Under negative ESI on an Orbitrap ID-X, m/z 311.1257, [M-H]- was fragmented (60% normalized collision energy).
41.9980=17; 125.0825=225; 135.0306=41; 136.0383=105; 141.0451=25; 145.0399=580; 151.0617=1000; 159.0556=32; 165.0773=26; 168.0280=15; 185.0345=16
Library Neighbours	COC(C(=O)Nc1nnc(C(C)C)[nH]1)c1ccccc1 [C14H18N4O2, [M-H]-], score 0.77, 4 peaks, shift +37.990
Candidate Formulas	C15H16N6O2 (-1.6 ppm), C13H26FO3PS (+1.7 ppm), C13H25ClO6 (-3.2 ppm), C8H21FN8S2 (+4.8 ppm), C23H17F (+5.0 ppm); 21 CHNOPSFCl formulas within 5 ppm
Formula	C15H16N6O2
Fragments	151.0617 C6H7N4O-; 145.0399 C8H5N2O-; 136.0383 C5H4N4O-; 135.0306 C5H3N4O-; 125.0825 C5H9N4-
Smiles	CC(C)c1nc(NC(=O)Cn2cnc3ccccc3c2=O)n[nH]1
